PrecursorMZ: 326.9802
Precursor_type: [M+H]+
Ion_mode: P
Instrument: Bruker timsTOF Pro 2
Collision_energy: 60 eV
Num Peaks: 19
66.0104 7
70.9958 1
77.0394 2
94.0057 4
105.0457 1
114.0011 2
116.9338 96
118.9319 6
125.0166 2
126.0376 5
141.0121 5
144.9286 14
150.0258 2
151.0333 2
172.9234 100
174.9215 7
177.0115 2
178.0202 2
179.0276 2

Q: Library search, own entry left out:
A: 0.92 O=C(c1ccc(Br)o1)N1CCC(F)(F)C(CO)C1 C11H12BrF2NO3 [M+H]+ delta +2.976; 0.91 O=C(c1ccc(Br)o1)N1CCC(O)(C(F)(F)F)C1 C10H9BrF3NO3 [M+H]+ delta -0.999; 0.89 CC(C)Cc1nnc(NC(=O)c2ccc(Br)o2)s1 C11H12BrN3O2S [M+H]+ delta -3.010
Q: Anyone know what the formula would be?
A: C12H11BrN2O2S
Q: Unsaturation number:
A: 8
Q: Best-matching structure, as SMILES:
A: Cc1csc(N(C(=O)c2ccc(Br)o2)C2CC2)n1
